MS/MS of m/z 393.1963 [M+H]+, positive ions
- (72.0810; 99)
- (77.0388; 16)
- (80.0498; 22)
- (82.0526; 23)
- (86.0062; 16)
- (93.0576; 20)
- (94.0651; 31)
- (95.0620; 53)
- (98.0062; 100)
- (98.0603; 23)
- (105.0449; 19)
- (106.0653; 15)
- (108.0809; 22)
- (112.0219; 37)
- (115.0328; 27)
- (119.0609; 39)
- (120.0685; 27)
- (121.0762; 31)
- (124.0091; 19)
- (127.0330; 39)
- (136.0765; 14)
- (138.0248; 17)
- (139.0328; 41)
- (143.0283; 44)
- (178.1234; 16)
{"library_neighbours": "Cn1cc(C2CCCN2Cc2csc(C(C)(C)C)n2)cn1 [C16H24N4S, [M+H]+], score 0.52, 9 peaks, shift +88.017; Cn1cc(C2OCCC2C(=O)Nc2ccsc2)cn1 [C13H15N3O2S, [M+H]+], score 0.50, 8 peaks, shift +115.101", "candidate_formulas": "C19H28N4O3S (+2.1 ppm), C15H32F3N2O2PS (+4.1 ppm), C18H33Cl2F3O (+7.6 ppm), C17H27F3N4OS (+8.3 ppm), C18H27F3N2O4 (-8.3 ppm); 85 CHNOPSFCl formulas within 10 ppm", "formula": "C19H28N4O3S", "smiles": "c1(C2CC2)nn(C)cc1S(=O)(=O)N1CCC2(CC1)CC2C(=O)N1CCCC1", "instrument": "Bruker timsTOF Pro 2", "collision_energy": "60 eV", "ccs": "193.4"}
